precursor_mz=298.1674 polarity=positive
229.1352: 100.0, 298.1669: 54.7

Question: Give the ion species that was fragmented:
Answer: [M+H]+
Question: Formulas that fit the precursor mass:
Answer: C10H21F2N5O3 (-3.8 ppm), C16H19N5O (+3.9 ppm), C12H25ClFN3O2 (-6.1 ppm); 19 CHNOPSFCl formulas within 10 ppm
Question: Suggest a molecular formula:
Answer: C16H19N5O
Question: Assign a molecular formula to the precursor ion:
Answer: C16H20N5O+
Question: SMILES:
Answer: C1CCN(CCOc2ccccc2C#N)C(c2nc[nH]n2)C1
Question: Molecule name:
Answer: 2-{2-[2-(1H-1,2,4-triazol-3-yl)piperidin-1-yl]ethoxy}benzonitrile
Question: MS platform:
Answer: Bruker timsTOF Pro 2
Question: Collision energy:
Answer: 20 eV
